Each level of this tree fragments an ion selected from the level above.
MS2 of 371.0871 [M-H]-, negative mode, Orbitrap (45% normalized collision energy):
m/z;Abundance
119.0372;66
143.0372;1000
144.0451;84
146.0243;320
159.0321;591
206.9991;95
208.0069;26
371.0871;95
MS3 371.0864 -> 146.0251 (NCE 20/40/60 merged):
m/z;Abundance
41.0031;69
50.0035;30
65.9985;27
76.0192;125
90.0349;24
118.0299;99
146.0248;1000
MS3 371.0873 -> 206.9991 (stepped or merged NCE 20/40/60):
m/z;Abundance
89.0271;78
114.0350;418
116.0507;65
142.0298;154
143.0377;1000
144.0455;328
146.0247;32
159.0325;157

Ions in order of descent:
C19H16FN2O3S- -(C10H11FN)-> C9H5NO3S-
Formula	C19H17FN2O3S
Smiles	Cc1cc(F)cc2c1CN(S(=O)(=O)c1ccc3[nH]c(=O)ccc3c1)CC2
Name	6-[(6-fluoro-8-methyl-1,2,3,4-tetrahydroisoquinolin-2-yl)sulfonyl]-1,2-dihydroquinolin-2-one
